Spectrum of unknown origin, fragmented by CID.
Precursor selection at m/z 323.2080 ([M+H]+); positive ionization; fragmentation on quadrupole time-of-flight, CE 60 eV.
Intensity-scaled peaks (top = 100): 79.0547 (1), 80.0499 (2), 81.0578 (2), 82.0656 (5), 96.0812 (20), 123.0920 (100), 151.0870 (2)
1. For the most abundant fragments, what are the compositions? 123.0920 C7H11N2+, 96.0812 C6H10N+, 82.0656 C5H8N+
2. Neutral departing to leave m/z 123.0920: C9H16N2O3
3. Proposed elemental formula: C16H26N4O3
4. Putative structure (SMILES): CNC(=O)CC1(O)CCCN(C(=O)Cc2c(C)nn(C)c2C)C1
